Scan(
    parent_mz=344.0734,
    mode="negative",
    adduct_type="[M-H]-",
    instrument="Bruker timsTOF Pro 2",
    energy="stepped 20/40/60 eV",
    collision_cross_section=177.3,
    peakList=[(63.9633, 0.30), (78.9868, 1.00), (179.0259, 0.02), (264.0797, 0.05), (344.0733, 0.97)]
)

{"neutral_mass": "345.0802", "candidate_formulas": "C15H20ClNO4S (+1.5 ppm), C13H23Cl2FNO2P (-6.0 ppm), C12H24ClNO4S2 (-8.3 ppm); 91 CHNOPSFCl formulas within 10 ppm", "formula": "C15H20ClNO4S", "fragments": "264.0797 C14H15ClNO2-, 78.9868 CH3O2S-, 63.9633 O2S-", "smiles": "N(C(=O)C(C)CS(C)(=O)=O)C1CCCOc2cc(Cl)ccc21"}
